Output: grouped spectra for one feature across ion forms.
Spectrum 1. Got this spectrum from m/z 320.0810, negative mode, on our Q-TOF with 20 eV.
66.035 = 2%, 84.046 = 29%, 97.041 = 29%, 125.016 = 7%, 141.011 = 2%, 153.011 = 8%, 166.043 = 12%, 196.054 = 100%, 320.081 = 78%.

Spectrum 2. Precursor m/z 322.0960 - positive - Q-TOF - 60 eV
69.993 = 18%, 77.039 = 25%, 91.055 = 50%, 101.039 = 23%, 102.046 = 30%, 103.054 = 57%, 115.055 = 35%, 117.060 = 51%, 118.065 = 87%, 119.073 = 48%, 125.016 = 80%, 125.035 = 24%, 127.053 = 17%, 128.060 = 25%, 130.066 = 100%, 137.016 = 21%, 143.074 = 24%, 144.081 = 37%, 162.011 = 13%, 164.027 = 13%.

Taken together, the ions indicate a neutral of 321.0883 from 320.0810 as [M-H]-; 321.0887 from 322.0960 as [M+H]+.
Question: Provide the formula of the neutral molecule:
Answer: C15H16ClN3O3
Question: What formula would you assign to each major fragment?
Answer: from the [M-H]- precursor, 196.054 C10H11ClNO-; 166.043 C9H9ClN-; 153.011 C8H6ClO-; 97.041 C4H5N2O-; 84.046 C4H6NO-
Question: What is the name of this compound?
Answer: 2-(2-chlorophenyl)-N-(5-methyl-1,2-oxazol-3-yl)morpholine-4-carboxamide
Question: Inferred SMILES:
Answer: O1CCN(C(=O)Nc2cc(C)on2)CC1c1ccccc1Cl
